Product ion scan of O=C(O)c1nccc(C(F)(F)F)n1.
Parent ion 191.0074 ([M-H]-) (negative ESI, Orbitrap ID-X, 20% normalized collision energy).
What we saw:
>30%: 147.0174. 5-30%: 50.0034; 68.9956; 77.0143; 191.0071. <5%: 120.0065.
